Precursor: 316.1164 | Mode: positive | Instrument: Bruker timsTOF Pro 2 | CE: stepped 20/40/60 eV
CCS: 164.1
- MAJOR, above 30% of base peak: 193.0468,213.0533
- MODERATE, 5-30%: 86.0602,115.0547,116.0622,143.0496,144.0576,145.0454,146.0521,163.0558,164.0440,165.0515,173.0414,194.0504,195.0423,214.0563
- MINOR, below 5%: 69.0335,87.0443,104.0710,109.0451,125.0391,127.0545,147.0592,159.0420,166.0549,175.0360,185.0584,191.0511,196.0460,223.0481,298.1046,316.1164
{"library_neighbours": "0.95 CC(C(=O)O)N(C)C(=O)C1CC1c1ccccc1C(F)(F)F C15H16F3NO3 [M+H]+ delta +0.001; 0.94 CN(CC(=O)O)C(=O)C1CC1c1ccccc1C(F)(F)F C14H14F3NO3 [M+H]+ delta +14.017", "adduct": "[M+H]+", "candidate_formulas": "C15H16F3NO3 (+2.8 ppm), C21H17NS (+3.0 ppm), C18H21NS2 (-7.7 ppm); 47 CHNOPSFCl formulas within 10 ppm", "formula": "C15H16F3NO3", "fragments": "213.0533 C11H8F3O+, 195.0423 C11H6F3+, 185.0584 C10H8F3+, 165.0515 C10H7F2+, 143.0496 C10H7O+, 116.0622 C9H8+, 115.0547 C9H7+, 86.0602 C4H8NO+", "smiles": "O=C(O)CCCNC(=O)C1CC1c1ccccc1C(F)(F)F"}
